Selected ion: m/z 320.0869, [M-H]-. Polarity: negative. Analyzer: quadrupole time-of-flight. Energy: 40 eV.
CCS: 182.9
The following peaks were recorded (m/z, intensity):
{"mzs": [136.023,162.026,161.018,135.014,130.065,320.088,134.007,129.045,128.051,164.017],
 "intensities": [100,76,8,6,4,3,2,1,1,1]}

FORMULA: C18H15N3OS
RDBE: 13
GROUPS: amide, nitrile, benzene ring, indole, thiophene
SMILES: N#Cc1c(NC(=O)Cc2c[nH]c3ccccc23)sc2c1CCC2
